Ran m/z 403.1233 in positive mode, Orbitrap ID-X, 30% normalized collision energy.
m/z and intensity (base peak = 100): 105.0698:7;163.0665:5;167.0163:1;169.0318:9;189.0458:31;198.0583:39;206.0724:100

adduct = [M+H]+
formula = C19H19FN4O3S
smiles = CNS(=O)(=O)c1cccc(C(C)NC(=O)c2cn[nH]c2-c2ccccc2F)c1
